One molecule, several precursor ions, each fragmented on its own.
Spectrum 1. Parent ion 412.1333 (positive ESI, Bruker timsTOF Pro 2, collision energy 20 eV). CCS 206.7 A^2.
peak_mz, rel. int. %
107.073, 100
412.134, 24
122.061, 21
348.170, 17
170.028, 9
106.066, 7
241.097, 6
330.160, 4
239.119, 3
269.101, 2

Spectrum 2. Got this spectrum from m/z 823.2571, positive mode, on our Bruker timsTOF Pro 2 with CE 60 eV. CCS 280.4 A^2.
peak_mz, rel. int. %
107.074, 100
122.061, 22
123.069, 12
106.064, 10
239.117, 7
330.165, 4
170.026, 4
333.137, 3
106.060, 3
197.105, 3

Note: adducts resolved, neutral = 411.1260 from 412.1333 as [M+H]+, 411.1249 from 823.2571 as [2M+H]+.
Formula: C21H21N3O4S
Fragments: from the [M+H]+ precursor, 241.097 C14H13N2O2+; 170.028 C7H8NO2S+; 107.073 C7H9N+; 106.066 C7H8N+
Smiles: Cc1cccc(NS(=O)(=O)c2cc(NC(=O)c3cc(C4CC4)on3)ccc2C)c1
Name: 5-cyclopropyl-N-{4-methyl-3-[(3-methylphenyl)sulfamoyl]phenyl}-1,2-oxazole-3-carboxamide
